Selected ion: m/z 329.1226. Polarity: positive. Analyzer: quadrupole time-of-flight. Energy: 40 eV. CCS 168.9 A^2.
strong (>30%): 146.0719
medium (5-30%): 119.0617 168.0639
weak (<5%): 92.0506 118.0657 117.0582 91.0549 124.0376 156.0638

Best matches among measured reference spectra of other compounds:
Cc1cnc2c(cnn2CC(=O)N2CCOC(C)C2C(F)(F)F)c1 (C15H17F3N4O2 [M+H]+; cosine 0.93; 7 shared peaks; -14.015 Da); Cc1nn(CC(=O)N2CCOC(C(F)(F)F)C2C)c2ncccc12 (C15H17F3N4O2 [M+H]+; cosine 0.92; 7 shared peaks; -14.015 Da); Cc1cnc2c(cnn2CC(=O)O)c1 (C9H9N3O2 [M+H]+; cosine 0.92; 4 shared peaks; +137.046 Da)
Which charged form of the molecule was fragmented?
[M+H]+
Provide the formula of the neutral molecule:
C14H15F3N4O2
Product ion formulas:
168.0639 C6H9F3NO+
Which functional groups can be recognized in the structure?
amide, methoxy, pyridine, pyrazole, trifluoromethyl
Identify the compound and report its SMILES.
COC1(C(F)(F)F)CN(C(=O)Cn2ncc3cc(C)cnc32)C1
